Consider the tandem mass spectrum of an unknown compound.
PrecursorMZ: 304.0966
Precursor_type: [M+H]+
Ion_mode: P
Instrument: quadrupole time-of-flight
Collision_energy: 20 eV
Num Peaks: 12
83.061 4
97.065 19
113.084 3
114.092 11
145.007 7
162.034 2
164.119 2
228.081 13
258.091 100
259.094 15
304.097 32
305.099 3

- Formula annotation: C11H17N3O5S
- SMILES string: Cn1nccc1S(=O)(=O)NC(C(=O)O)C1CCOCC1
